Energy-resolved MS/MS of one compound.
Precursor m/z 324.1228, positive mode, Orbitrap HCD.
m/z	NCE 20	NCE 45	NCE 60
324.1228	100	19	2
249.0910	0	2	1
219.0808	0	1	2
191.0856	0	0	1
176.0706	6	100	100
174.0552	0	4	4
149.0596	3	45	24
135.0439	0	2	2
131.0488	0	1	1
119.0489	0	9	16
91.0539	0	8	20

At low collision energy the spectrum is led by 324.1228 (C19H18NO4+); at high energy, 176.0706 (C10H10NO2+) takes over.
ADDUCT	[M+H]+
FRAGMENTS	176.0706 C10H10NO2+; 149.0596 C9H9O2+; 119.0489 C8H7O+; 91.0539 C7H7+
FORMULA	C19H17NO4
CLASS	Alkaloids and derivatives / Protoberberine alkaloids and derivatives
NAME	(S)-Stylopine
SMILES	c1cc2c(c3c1CC1c4cc5c(cc4CCN1C3)OCO5)OCO2
